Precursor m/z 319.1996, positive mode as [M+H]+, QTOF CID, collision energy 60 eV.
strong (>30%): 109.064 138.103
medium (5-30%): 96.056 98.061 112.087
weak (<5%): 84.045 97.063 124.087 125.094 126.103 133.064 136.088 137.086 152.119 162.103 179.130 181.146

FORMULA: C14H22N8O
SMILES: CCCc1n[nH]c(C2CN(Cc3nnnn3C3CC3)CCO2)n1
